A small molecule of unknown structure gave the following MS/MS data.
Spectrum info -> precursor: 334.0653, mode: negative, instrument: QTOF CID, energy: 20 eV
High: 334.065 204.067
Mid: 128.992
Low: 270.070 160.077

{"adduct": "[M-H]-", "formula": "C17H15ClFNO3", "smiles": "c1cc(NC(=O)c2ccc(Cl)cc2F)ccc1CC(C)C(=O)O"}
